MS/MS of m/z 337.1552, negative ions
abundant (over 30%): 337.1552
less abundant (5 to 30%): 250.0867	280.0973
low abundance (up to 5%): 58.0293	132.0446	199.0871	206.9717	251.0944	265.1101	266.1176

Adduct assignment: [M-H]-
Neutral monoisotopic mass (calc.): 338.1630
Formula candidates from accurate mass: C12H26N4O5S (+0.3 ppm), C12H23F5N2O3 (-1.2 ppm), C20H22N2O3 (-1.7 ppm), C15H31ClN2S2 (+2.2 ppm), C13H22N8OS (-3.7 ppm); 23 CHNOPSFCl formulas within 5 ppm
Formula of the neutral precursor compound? C20H22N2O3
Inferred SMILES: COc1cccc(C(CNC(C)=O)c2c[nH]c3ccccc23)c1OC
MS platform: Orbitrap ID-X
Which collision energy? NCE 20
